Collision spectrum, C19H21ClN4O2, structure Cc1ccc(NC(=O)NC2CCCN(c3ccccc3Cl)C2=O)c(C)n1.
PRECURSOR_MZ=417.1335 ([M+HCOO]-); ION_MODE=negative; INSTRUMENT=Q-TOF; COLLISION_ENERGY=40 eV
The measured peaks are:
tall (>30%): [121.0760]
medium (5-30%): [112.9992, 126.0099, 146.0608, 203.0705, 203.0739, 371.1336]
short (<5%): [126.0154, 203.0669, 371.1194, 372.1279, 373.1264]
CCS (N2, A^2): 202.6
